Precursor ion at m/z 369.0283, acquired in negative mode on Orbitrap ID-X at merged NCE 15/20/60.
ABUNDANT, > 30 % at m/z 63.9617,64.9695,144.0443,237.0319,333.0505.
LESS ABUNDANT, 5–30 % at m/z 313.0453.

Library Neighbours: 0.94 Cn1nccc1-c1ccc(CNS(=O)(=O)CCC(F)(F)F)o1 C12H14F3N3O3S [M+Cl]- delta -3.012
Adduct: [M+Cl]-
Candidate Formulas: C9H20FN2O4PS2 (+0.9 ppm), C12H15ClF4O4 (-1.8 ppm), C19H14N2S2 (-2.8 ppm), C13H13F3N2O3S (-3.0 ppm); 53 CHNOPSFCl formulas within 5 ppm
Formula: C13H13F3N2O3S
Fragments: 333.0505 C13H12F3N2O3S-; 313.0453 C13H11F2N2O3S-; 144.0443 C9H6NO-; 64.9695 HO2S-; 63.9617 O2S-
Smiles: n1cc(CNS(=O)(=O)CCC(F)(F)F)cc(-c2ccco2)c1
